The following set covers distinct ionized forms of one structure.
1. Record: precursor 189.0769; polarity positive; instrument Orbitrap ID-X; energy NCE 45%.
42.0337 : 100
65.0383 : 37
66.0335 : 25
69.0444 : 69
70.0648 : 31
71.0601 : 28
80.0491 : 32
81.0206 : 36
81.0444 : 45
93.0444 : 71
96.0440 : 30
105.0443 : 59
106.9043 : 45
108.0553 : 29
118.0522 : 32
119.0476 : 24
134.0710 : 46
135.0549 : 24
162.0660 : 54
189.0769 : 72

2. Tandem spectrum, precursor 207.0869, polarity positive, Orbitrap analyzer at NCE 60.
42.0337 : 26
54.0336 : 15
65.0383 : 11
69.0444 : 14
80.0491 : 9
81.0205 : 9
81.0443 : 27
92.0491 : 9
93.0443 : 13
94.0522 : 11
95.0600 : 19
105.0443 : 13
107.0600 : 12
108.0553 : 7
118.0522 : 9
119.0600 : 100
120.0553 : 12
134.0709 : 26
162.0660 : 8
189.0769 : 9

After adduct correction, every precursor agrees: 206.0802 from 189.0769 as [M+H-H2O]+; 206.0796 from 207.0869 as [M+H]+.
- Write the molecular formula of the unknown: C9H10N4O2
- Fragment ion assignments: from the [M+H]+ precursor, 105.0443 C6H5N2+; 95.0600 C5H7N2+; 93.0443 C5H5N2+; 81.0443 C4H5N2+; 69.0444 C3H5N2+
- Please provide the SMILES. Cc1nn(C)c(-n2cccn2)c1C(=O)O
